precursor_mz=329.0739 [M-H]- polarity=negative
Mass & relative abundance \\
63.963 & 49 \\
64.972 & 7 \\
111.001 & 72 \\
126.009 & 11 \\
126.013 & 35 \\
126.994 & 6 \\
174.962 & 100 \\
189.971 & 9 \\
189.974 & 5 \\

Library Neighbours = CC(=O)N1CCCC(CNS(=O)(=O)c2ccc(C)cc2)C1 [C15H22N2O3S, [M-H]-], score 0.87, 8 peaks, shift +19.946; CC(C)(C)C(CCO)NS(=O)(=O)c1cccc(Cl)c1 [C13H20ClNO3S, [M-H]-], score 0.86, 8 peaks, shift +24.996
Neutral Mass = 330.0805
Candidate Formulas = C14H19ClN2O3S (+2.1 ppm), C10H18ClF2N4O2P (-3.7 ppm), C9H16F6N2O2S (-7.5 ppm), C11H14F4N2O5 (-8.2 ppm); 84 CHNOPSFCl formulas within 10 ppm
Formula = C14H19ClN2O3S
Fragments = 189.974 C6H5ClNO2S-, 174.962 C6H4ClO2S-, 64.972 HO2S-, 63.963 O2S-
Smiles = CC(=O)N1CCC(CNS(=O)(=O)c2cccc(Cl)c2)CC1
Instrument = Bruker timsTOF Pro 2
Collision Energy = 60 eV
Ccs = 179.1
